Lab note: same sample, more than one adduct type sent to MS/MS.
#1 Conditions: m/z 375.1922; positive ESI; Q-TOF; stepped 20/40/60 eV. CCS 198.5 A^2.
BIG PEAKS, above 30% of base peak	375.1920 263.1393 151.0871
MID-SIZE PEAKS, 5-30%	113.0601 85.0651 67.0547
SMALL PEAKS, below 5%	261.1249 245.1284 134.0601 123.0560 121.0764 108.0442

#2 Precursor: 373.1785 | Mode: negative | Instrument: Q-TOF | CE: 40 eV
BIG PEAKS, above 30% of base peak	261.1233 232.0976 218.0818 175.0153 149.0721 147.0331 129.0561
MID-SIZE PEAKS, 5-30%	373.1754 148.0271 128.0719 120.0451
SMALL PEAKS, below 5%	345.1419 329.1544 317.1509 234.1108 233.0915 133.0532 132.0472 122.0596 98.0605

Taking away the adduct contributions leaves 374.1849 from 375.1922 as [M+H]+; 374.1858 from 373.1785 as [M-H]-.
{"formula": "C20H26N2O5", "fragments": "from the [M-H]- precursor, 232.0976 C13H14NO3-, 218.0818 C12H12NO3-, 149.0721 C8H9N2O-, 147.0331 C8H5NO2-, 129.0561 C6H9O3-", "smiles": "O=C(Nc1cccc2c1OCCN2C(=O)C1CCOCC1)C1CCOCC1"}
